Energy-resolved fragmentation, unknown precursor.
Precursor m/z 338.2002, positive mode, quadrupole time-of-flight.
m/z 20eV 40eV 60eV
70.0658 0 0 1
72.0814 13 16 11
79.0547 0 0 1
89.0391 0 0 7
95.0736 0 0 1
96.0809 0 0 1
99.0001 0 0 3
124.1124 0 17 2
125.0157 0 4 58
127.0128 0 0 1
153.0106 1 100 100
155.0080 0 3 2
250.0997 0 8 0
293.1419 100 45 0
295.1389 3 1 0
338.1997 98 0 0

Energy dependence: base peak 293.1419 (C16H22ClN2O+) at low CE -> 153.0106 (C8H6ClO+) at high CE.
adduct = [M+H]+
fragments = 293.1419 C16H22ClN2O+, 153.0106 C8H6ClO+, 125.0157 C7H6Cl+, 124.1124 C8H14N+, 72.0814 C4H10N+
formula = C18H28ClN3O
smiles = Cc1cccc(C(=O)NCC2CCN(CCN(C)C)CC2)c1Cl
name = 2-chloro-N-({1-[2-(dimethylamino)ethyl]piperidin-4-yl}methyl)-3-methylbenzamide
